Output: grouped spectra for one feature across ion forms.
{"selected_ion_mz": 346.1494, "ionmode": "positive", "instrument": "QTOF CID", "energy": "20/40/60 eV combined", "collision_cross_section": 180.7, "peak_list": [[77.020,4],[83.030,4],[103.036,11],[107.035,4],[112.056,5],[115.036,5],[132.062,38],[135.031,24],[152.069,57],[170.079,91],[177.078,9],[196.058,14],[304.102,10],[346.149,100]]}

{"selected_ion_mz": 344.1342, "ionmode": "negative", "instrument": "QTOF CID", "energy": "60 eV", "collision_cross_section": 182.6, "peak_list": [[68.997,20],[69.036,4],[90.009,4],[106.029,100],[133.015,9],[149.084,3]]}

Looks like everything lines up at 345.1421 from 346.1494 as [M+H]+, 345.1415 from 344.1342 as [M-H]- neutral.
Question: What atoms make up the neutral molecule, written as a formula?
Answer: C14H18F3N5O2
Question: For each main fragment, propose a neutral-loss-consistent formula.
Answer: from the [M-H]- precursor, 133.015 C5HN4O-; 106.029 C6H4NO-; 90.009 C4N3-; 69.036 C4H5O-; 68.997 CF3-
Question: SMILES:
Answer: CC(C)n1cc(C#N)c(NC(=O)N2CCC(O)(C(F)(F)F)CC2)n1
